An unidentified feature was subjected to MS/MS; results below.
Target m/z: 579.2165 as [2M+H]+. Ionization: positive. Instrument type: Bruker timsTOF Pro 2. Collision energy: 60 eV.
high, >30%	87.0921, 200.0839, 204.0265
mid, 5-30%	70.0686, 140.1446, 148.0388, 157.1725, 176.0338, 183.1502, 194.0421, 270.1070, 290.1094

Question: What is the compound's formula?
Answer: C12H14F3N3O2
Question: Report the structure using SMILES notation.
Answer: NC1CCN(C(=O)Cn2cccc(C(F)(F)F)c2=O)C1
Question: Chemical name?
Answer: 1-{2-[(3S)-3-aminopyrrolidin-1-yl]-2-oxoethyl}-3-(trifluoromethyl)-1,2-dihydropyridin-2-one
